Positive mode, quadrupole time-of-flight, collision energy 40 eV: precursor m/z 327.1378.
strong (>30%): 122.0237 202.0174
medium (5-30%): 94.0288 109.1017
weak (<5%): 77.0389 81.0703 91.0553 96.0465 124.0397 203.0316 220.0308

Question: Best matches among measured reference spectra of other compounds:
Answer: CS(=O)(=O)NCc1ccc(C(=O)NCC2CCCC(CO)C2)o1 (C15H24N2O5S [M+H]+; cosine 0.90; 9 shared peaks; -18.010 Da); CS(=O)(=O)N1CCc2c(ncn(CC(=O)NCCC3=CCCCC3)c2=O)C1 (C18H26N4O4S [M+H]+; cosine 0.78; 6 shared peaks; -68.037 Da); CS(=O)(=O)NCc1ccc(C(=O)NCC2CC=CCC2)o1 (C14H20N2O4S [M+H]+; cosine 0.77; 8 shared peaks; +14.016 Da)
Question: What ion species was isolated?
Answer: [M+H]+
Question: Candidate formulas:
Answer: C15H22N2O4S (+1.5 ppm), C11H22N2O9 (-6.2 ppm), C12H26N2O4S2 (-8.8 ppm), C11H24ClN4O3P (+9.4 ppm); 53 CHNOPSFCl formulas within 10 ppm
Question: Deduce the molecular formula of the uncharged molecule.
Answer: C15H22N2O4S
Question: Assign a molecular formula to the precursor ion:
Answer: C15H23N2O4S+
Question: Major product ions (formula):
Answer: 202.0174 C7H8NO4S+, 122.0237 C6H4NO2+, 109.1017 C8H13+, 94.0288 C5H4NO+, 81.0703 C6H9+
Question: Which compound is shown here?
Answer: N-[(1-cyclopropylcyclobutyl)methyl]-5-(methanesulfonamidomethyl)furan-2-carboxamide
Question: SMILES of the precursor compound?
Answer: CS(=O)(=O)NCc1ccc(C(=O)NCC2(C3CC3)CCC2)o1
